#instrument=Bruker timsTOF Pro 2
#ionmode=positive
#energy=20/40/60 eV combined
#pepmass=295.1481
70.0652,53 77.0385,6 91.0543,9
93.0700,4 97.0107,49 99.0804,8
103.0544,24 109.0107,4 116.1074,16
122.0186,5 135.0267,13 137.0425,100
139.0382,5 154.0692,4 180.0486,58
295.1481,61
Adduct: [M+H]+
Neutral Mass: 294.1402
Fragments: 180.0486 C9H10NOS+, 137.0425 C8H9S+, 116.1074 C6H14NO+, 97.0107 C5H5S+, 70.0652 C4H8N+
Formula: C15H22N2O2S
Rdbe: 6
Groups: urea; pyrrolidine; thiophene
Smiles: CC(NC(=O)N1CCCC1c1cccs1)C1CCCO1
